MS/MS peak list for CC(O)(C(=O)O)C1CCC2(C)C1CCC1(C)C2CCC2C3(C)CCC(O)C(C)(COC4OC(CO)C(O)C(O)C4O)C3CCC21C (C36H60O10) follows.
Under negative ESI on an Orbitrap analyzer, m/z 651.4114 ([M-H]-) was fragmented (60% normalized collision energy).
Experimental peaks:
59.013 / 100, 71.013 / 51, 101.024 / 60
